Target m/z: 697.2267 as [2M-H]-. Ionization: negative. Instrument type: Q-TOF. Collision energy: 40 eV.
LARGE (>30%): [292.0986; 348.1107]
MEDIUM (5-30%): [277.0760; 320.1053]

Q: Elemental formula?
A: C18H15N5O3
Q: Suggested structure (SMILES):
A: COc1ccc2oc(C)c(C(=O)Nc3cccc(-c4nnn[nH]4)c3)c2c1
